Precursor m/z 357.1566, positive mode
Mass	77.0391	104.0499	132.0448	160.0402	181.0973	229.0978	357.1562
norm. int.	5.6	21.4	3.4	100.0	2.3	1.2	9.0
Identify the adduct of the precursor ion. [M+H]+
Predicted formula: C18H20N4O4
For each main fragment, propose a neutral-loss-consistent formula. 160.0402 C9H6NO2+; 132.0448 C8H6NO+; 104.0499 C7H6N+; 77.0391 C6H5+
Interpret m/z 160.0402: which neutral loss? C9H15N3O2
Diagnostic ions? 77.0391 = phenyl
SMILES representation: CCn1cc(OC2COCC2NC(=O)c2ccc3nc(C)oc3c2)cn1
Instrument: Bruker timsTOF Pro 2
Which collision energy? 20/40/60 eV combined
Collision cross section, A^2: 187.3
